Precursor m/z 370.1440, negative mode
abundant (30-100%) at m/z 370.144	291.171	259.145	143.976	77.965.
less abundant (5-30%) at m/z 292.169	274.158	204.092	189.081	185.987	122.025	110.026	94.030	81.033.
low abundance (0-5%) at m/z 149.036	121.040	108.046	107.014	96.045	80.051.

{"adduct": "[M-H]-", "neutral_mass": "371.1515", "candidate_formulas": "C16H25N3O5S (-0.6 ppm), C10H23F5N5O2P (+0.9 ppm), C14H30NO6PS (-5.0 ppm), C10H23F2N9S2 (+7.2 ppm); 75 CHNOPSFCl formulas within 10 ppm", "formula": "C16H25N3O5S", "groups": "amide; methoxy; tertiary amine; sulfonamide; pyrrolidine; furan", "smiles": "COC1CC(CN2CCCC2)N(C(=O)c2cc(S(N)(=O)=O)oc2C)C1", "instrument": "Bruker timsTOF Pro 2", "collision_energy": "40 eV", "ccs": "193.4"}
